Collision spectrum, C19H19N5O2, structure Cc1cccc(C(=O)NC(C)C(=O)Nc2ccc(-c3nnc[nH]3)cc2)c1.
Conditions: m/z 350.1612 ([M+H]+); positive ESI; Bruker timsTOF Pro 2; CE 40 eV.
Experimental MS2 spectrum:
(91.054,198)
(119.049,1000)
(134.072,34)
(161.083,330)
(187.099,43)
Ion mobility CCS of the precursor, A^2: 199.8
